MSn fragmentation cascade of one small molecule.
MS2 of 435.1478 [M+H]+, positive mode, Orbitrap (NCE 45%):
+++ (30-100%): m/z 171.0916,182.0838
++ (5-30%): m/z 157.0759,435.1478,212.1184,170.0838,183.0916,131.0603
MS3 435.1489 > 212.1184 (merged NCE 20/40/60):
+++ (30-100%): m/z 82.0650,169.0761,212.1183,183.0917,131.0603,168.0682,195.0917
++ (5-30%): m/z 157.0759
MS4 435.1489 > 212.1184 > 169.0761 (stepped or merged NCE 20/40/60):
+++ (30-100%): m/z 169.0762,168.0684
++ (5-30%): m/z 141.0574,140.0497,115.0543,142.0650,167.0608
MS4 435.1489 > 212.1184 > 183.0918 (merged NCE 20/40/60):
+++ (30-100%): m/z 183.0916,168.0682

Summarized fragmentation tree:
C23H23N4O3S+ -(C10H9NO3S)-> C13H14N3+ -(C2H5N)-> C11H9N2+
C23H23N4O3S+ -(C10H9NO3S)-> C13H14N3+ -(CH3N)-> C12H11N2+
Question: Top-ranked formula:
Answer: C23H22N4O3S
Question: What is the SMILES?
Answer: Cc1nc(-c2ccc(S(=O)(=O)N3CCC(c4ccc5cccnc5n4)CC3)cc2)co1
